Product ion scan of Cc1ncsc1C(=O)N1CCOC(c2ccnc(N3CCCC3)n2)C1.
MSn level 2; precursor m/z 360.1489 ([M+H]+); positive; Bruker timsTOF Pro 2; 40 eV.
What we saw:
strong (>30%): 126.0015 [C5H4NOS+] 169.0435 [C7H9N2OS+] 192.1140 [C10H14N3O+]
medium (5-30%): 98.0064 [C4H4NS+] 150.0667 [C7H8N3O+] 190.0979 [C10H12N3O+]
weak (<5%): 125.0176 [C5H5N2S+] 150.1037 [C8H12N3+] 164.1193 [C9H14N3+] 233.1411 [C12H17N4O+] 289.1118 360.1490 [C17H22N5O2S+]
